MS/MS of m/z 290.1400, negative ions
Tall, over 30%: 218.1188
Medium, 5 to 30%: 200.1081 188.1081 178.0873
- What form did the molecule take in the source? [M-H]-
- MolecularFormula: C16H21NO4
- Canonical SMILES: O=C(O)CCN(Cc1ccccc1)C(=O)C1CCOCC1
- Instrument: Orbitrap ID-X
- Which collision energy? NCE 30%
